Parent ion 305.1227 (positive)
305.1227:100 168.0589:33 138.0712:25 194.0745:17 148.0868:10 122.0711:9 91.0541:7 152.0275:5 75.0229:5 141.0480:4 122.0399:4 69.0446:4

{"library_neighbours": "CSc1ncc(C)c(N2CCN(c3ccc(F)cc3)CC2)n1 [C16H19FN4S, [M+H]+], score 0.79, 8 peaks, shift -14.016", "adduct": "[M+H]+", "neutral_mass": "304.1158", "candidate_formulas": "C15H17FN4S (-1.2 ppm), C8H21ClN4O6 (+1.5 ppm), C12H15F3N4O2 (+2.3 ppm); 20 CHNOPSFCl formulas within 5 ppm", "formula": "C15H17FN4S", "fragments": "194.0745 C9H12N3S+; 168.0589 C7H10N3S+; 152.0275 C6H6N3S+; 148.0868 C8H10N3+; 138.0712 C8H9FN+; 122.0711 C6H8N3+; 122.0399 C7H5FN+; 75.0229 C6H3+", "smiles": "CSc1nccc(N2CCN(c3ccccc3F)CC2)n1", "instrument": "Orbitrap ID-X, MSn scans merged into one pseudo-MS2", "collision_energy": "stepped or merged NCE 20/40/45/60"}
